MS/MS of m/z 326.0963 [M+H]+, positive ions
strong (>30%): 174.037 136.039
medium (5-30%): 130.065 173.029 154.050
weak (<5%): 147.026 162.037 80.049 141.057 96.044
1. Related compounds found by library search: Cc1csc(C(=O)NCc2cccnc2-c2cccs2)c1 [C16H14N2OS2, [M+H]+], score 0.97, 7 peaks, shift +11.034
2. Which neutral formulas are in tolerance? C17H15N3O2S (+1.6 ppm), C16H17ClFNO3 (+2.8 ppm), C14H14ClF2N5 (-4.8 ppm); 34 CHNOPSFCl formulas within 5 ppm
3. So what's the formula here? C17H15N3O2S
4. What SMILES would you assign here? COc1ncccc1C(=O)NCc1cccnc1-c1ccsc1
5. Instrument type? Orbitrap ID-X
6. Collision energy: NCE 45%
